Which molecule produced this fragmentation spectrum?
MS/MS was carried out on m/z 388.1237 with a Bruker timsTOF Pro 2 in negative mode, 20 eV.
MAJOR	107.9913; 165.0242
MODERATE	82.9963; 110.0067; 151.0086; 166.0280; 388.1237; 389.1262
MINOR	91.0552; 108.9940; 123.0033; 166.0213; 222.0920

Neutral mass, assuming [M-H]-: 388.1237 + 1.0073 = 389.1310 Da.
Elemental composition C21H19N5OS (-0.1 ppm, RDBE 15), picked from 115 formulas within 10 ppm.
Product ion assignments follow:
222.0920 C15H12NO-, loss of C6H6N4S
165.0242 C6H5N4S-, loss of C15H13NO
151.0086 C5H3N4S-, loss of C16H15NO
91.0552 C7H7-, loss of C14H11N5OS
82.9963 C4H3S-, loss of C17H15N5O
Substructure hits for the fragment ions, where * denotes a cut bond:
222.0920 *C(=O)NC(Cc1ccccc1)c1ccccc1
165.0242 *Cn1nnc(-c2cccs2)n1
151.0086 *n1nnc(-c2cccs2)n1
91.0552 *Cc1ccccc1
So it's O=C(Cn1nnc(-c2cccs2)n1)NC(Cc1ccccc1)c1ccccc1, which fits C21H19N5OS.
